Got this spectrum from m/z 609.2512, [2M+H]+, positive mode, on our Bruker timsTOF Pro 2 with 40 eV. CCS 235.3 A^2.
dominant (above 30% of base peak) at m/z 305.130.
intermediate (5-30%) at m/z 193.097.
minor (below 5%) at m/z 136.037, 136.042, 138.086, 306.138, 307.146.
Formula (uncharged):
C16H17FN2O3
Peak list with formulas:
305.130 C16H18FN2O3+; 193.097 C10H13N2O2+
Molecular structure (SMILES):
C(NC(=O)c1ccn(C)c(=O)c1)C(C)Oc1ccccc1F
